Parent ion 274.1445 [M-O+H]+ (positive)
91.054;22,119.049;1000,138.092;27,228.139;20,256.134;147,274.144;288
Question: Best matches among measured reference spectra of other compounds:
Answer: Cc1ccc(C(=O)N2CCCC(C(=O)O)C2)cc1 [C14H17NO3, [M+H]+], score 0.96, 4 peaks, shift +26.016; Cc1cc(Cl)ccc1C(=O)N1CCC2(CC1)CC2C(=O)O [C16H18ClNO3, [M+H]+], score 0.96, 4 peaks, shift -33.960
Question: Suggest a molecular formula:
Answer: C16H19NO4
Question: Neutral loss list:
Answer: H2O (water) to 256.134
Question: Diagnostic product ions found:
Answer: 91.054 = benzyl/tropylium
Question: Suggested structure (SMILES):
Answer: COc1cccc(C2CC2C(=O)N2CCC(C(=O)O)C2)c1
Question: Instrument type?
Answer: Bruker timsTOF Pro 2
Question: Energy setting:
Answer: 20 eV
Question: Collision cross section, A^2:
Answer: 163.4
